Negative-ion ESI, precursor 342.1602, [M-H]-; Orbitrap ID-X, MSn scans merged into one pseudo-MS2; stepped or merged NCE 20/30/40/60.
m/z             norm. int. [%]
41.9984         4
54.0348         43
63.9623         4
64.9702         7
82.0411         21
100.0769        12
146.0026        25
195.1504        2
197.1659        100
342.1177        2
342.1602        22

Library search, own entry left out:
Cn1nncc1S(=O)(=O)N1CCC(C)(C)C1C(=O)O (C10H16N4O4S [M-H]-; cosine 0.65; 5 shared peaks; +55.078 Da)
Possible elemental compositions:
C14H25N5O3S (-1.0 ppm), C11H23F2N5O5 (+2.2 ppm), C14H23ClFN7 (-3.7 ppm), C11H26FN5O4S (-4.3 ppm); 20 CHNOPSFCl formulas within 5 ppm
What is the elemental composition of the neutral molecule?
C14H25N5O3S
What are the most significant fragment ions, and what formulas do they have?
197.1659 C11H21N2O-, 146.0026 C3H4N3O2S-, 100.0769 C5H10NO-, 82.0411 C3H4N3-, 64.9702 HO2S-, 63.9623 O2S-, 54.0348 C3H4N-, 41.9984 CNO-
Diagnostic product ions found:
41.9984 = cyanate
Inferred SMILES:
C(NC(=O)C(C)(C)C)C1CCCN(S(=O)(=O)c2cnnn2C)C1
